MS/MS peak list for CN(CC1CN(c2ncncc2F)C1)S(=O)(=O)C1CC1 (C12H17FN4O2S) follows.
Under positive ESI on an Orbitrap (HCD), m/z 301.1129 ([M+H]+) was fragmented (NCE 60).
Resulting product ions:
LARGE, > 30 %: [126.0459 [C5H5FN3+] / 152.0617 [C7H7FN3+]]
MEDIUM, 5–30 %: [41.0384 [C3H5+] / 99.0350 [C4H4FN2+] / 127.0537 / 138.0461 [C6H5FN3+] / 148.0426 [C5H10NO2S+] / 153.0696]
